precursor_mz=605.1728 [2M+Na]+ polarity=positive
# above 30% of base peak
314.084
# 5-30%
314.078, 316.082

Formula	C15H17NO3S
Instrument	Bruker timsTOF Pro 2
Collision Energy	40 eV
Ccs	253.8
